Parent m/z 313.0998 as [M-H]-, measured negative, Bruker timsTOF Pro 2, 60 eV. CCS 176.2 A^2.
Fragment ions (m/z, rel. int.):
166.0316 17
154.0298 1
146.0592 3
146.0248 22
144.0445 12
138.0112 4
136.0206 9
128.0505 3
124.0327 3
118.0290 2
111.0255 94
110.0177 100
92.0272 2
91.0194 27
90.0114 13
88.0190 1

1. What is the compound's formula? C17H15FN2O3
2. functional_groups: amide; lactam; phenol; benzene ring; aryl fluoride
3. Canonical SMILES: O=C1CC(CNC(=O)c2ccc(O)cc2F)c2ccccc2N1
